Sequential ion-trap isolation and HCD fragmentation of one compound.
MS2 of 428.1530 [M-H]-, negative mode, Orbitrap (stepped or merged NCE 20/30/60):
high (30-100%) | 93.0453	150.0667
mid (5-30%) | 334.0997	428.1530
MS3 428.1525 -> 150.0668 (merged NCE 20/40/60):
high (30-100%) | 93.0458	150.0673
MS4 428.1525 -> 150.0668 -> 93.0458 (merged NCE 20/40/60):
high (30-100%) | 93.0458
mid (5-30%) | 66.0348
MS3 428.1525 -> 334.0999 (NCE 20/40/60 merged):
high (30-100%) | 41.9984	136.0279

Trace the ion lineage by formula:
C24H19FN5O2- -(C17H11FN2O)-> C7H8N3O- -(C2H3NO)-> C5H5N2-
C24H19FN5O2- -(C5H6N2)-> C19H13FN3O2-
Q: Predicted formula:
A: C24H20FN5O2
Q: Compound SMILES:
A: O=C(Cc1cn(-c2ccccc2)nc1-c1ccc(F)cc1)NCC(=O)Nc1cccnc1
Q: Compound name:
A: 2-[3-(4-fluorophenyl)-1-phenyl-1H-pyrazol-4-yl]-N-{[(pyridin-3-yl)carbamoyl]methyl}acetamide
